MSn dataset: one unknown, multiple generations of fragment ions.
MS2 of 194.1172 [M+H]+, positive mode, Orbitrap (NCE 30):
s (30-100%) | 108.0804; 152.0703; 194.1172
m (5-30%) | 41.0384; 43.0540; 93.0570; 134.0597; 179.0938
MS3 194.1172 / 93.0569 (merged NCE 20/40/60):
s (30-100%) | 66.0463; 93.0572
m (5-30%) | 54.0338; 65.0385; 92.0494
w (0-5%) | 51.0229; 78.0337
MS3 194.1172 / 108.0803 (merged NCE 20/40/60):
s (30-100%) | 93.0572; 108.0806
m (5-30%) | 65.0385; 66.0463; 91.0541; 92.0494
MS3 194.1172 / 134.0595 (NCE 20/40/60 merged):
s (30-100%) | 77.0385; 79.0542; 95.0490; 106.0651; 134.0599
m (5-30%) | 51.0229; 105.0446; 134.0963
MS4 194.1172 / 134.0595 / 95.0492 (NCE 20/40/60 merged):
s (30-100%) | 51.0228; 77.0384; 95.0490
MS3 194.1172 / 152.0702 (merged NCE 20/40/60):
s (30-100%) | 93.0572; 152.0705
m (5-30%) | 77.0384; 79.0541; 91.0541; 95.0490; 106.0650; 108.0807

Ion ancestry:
C11H16NO2+, minus C5H9O2 gives C6H7N+
C11H16NO2+, minus C4H6O2 gives C7H10N+
C11H16NO2+, minus C3H8O gives C8H8NO+, minus C2HN gives C6H7O+
C11H16NO2+, minus C3H6 gives C8H10NO2+
Formula:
C11H15NO2
Report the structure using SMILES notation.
Cc1c(NC(C)C)cccc1C(=O)O
